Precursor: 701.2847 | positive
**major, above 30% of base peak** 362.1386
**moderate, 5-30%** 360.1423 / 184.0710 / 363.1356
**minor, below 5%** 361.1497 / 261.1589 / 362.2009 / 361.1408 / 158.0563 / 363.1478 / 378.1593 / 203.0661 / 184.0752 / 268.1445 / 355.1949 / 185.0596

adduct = [2M+Na]+
formula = C20H21NO4
smiles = COc1cccc(C(CC(=O)O)NC(=O)c2cccc3c2CCC3)c1
instrument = Bruker timsTOF Pro 2
collision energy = 60 eV
ccs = 269.5
